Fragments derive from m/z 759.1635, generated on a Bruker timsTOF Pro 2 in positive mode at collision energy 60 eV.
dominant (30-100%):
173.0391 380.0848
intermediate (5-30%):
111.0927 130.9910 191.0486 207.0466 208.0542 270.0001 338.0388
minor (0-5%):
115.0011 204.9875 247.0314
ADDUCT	[2M+H]+
FORMULA	C15H17N5O3S2
SMILES	N(c1nc(-c2cccc(OC)c2)ns1)S(=O)(=O)c1cn(C(C)C)cn1
